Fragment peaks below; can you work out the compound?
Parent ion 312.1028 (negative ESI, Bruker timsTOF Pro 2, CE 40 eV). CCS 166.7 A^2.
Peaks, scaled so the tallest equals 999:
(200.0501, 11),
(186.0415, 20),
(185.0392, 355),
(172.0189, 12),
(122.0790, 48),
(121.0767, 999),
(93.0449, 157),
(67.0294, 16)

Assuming [M-H]-, what neutral mass results? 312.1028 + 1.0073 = 313.1101 Da.
formula_candidates=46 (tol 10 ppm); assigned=C13H19N3O4S; error=+1.4 ppm; rdbe=6
Product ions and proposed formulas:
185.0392 C7H9N2O2S-, loss of C6H9NO2
121.0767 C7H9N2-, loss of C6H9NO4S
93.0449 C5H5N2-, loss of C8H13NO4S
Q: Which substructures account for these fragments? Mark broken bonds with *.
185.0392 *S(=O)(=O)c1cnn(C2CCC2)c1
121.0767 *c1cnn(C2CCC2)c1
Hence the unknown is C1CCC(C)(C(=O)O)N1S(=O)(=O)c1cnn(C2CCC2)c1, corresponding to C13H19N3O4S.
